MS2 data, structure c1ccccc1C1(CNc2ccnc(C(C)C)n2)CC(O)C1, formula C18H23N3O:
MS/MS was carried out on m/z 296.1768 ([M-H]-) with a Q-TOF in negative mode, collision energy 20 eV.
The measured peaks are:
129.070	69	C10H9-
130.067	3	C9H8N-
136.088	100	C7H10N3-
147.082	89	C10H11O-
150.105	2	C8H12N3-
268.179	5
296.178	82	C18H22N3O-
